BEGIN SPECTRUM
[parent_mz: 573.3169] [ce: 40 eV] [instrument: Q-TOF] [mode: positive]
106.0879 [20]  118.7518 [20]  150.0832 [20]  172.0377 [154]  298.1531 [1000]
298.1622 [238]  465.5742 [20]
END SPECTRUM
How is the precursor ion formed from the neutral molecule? [2M+Na]+. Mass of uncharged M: 275.1634. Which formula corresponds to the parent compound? C15H21N3O2. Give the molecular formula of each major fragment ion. 298.1531 C15H21N3NaO2+, 172.0377 C8H7NNaO2+. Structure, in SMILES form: Cc1cccn(CC(=O)N2CC3CN(C)CC3C2)c1=O.
